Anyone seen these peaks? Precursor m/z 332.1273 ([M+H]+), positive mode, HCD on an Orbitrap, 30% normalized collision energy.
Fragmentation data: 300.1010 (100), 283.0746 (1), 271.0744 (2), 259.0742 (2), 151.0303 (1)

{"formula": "C16H18ClN5O", "smiles": "COC(C)(CNc1ncnc2c1cnn2C)c1cccc(Cl)c1"}
